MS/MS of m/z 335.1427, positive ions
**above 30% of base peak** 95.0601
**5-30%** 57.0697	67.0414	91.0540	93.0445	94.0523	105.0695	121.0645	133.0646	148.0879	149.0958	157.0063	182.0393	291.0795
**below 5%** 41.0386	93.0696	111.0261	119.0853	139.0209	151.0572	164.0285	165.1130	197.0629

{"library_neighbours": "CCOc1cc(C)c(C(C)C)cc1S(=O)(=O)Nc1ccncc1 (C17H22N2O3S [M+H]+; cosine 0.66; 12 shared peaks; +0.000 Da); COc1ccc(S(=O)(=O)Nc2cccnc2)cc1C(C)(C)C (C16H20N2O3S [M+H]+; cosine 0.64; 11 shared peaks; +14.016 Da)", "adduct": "[M+H]+", "formula": "C17H22N2O3S", "fragments": "291.0795 C14H15N2O3S+, 157.0063 C5H5N2O2S+, 95.0601 C5H7N2+, 94.0523 C5H6N2+, 57.0697 C4H9+", "smiles": "CCOc1ccc(C(C)(C)C)cc1S(=O)(=O)Nc1ccncc1", "name": "5-tert-Butyl-2-ethoxy-N-pyridin-4-yl-benzenesulfonamide", "instrument": "Orbitrap ID-X", "collision_energy": "NCE 60%"}
